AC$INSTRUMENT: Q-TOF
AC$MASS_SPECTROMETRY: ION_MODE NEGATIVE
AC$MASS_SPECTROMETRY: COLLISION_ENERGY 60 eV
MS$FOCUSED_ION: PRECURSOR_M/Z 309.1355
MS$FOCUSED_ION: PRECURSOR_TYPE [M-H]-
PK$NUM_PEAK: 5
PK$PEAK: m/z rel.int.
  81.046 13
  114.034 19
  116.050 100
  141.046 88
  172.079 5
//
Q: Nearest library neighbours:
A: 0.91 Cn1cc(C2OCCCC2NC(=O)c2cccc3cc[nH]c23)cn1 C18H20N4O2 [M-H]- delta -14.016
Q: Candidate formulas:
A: C17H18N4O2 (-0.6 ppm), C17H26OS2 (+0.9 ppm), C9H22N6O4S (+1.5 ppm), C10H23N4O5P (+7.0 ppm); 31 CHNOPSFCl formulas within 10 ppm
Q: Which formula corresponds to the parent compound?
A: C17H18N4O2
Q: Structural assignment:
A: c1cn(C)c(C2OCCC2NC(=O)c2cccc3cc[nH]c23)n1
